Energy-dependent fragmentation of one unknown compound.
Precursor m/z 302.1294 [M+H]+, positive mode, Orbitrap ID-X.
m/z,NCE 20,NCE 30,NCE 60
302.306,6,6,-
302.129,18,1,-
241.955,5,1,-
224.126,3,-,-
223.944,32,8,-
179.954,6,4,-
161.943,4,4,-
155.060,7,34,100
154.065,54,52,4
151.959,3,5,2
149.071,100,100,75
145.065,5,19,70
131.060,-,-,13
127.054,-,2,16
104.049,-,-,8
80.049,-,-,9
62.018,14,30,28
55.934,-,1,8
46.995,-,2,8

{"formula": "C19H15N3O", "smiles": "Cc1cc(C)n(N=Cc2ccc3ccccc3c2)c(=O)c1C#N"}
